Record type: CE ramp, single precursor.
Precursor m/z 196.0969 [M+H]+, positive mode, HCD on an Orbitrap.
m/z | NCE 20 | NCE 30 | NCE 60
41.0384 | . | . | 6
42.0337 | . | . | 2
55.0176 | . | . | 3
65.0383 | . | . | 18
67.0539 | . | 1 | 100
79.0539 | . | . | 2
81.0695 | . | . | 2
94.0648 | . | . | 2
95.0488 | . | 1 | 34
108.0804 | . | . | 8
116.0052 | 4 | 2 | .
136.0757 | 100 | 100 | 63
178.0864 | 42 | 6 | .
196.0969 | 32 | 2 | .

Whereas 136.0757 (C8H10NO+) is the most intense fragment under gentle conditions, 67.0539 (C5H7+) prevails under harsh ones.
Q: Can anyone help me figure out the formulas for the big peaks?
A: 178.0864 C10H12NO2+, 136.0757 C8H10NO+, 95.0488 C6H7O+, 67.0539 C5H7+, 65.0383 C5H5+
Q: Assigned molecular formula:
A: C10H13NO3
Q: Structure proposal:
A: n1c(C)oc2c1C(CC(=O)O)CCC2
